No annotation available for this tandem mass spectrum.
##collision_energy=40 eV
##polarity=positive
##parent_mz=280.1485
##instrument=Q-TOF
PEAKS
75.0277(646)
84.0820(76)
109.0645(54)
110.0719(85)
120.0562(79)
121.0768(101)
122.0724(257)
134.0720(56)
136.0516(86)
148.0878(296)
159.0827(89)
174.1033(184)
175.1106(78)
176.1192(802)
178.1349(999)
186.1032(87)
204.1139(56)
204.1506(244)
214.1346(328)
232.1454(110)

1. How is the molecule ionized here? [M+H]+
2. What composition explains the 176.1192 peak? C10H14N3+
3. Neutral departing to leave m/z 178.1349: C4H6OS
4. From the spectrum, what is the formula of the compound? C14H21N3OS
5. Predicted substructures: amide, thioether, pyridine, piperidine
6. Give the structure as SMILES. CSC(C)C(=O)Nc1cccnc1N1CCCCC1
